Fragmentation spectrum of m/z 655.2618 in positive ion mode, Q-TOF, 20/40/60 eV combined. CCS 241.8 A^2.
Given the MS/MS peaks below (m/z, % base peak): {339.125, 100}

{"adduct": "[2M+Na]+", "neutral_mass": "316.1358", "formula": "C16H20N4OS", "smiles": "Cc1ccsc1CN(C)Cc1nc(N)c2c(C)c(C)oc2n1", "name": "5,6-dimethyl-2-({methyl[(3-methylthiophen-2-yl)methyl]amino}methyl)furo[2,3-d]pyrimidin-4-amine"}
